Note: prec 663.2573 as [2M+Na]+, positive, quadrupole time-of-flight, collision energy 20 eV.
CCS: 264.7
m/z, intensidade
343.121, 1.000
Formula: C17H18F2N2O2
Which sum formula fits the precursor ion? C34H36F4N4NaO4+
Calculate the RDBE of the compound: 9
